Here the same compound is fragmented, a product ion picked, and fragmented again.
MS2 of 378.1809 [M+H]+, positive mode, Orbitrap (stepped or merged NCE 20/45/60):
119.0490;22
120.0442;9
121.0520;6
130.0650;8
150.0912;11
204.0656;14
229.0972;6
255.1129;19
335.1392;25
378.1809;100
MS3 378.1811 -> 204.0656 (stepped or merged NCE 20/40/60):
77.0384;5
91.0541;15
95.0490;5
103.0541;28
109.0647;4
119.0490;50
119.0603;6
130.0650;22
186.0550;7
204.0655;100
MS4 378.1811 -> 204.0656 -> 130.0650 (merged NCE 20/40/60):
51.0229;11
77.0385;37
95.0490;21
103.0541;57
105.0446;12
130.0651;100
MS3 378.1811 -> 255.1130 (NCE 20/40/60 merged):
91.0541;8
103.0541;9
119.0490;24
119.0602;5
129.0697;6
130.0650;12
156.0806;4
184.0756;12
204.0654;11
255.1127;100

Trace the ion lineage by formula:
C22H24N3O3+ -(C7H9NO)-> C15H15N2O2+
Q: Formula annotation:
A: C22H23N3O3
Q: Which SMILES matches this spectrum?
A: COc1ccccc1N1CCN(C(=O)c2cc(-c3ccc(C)cc3)on2)CC1
Q: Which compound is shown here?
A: 1-(2-methoxyphenyl)-4-{[5-(4-methylphenyl)-3-isoxazolyl]carbonyl}piperazine
